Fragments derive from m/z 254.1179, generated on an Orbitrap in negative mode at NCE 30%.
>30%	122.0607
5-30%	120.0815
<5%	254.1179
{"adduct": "[M-H]-", "neutral_mass": "255.1259", "candidate_formulas": "C6H15F2N7O2 (-1.4 ppm), C16H17NO2 (-2.9 ppm), C9H14FN7O (+3.1 ppm); 9 CHNOPSFCl formulas within 5 ppm", "formula": "C16H17NO2", "fragments": "122.0607 C7H8NO-; 120.0815 C8H10N-", "smiles": "Cc1ccc(O)c(NC(=O)CCc2ccccc2)c1"}
